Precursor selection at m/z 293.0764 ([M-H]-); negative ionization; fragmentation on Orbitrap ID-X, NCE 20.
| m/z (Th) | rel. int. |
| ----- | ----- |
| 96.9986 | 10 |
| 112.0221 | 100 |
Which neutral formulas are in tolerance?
C14H15FN2O2S (-0.5 ppm), C6H17ClF2N6OS (-1.5 ppm), C15H19O2PS (-2.2 ppm), C9H18F3O5P (-2.4 ppm); 26 CHNOPSFCl formulas within 5 ppm
Chemical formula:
C14H15FN2O2S
Parent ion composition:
C14H14FN2O2S-
Which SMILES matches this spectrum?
Cc1ncc(CN(C)C(C(=O)O)c2ccccc2F)s1
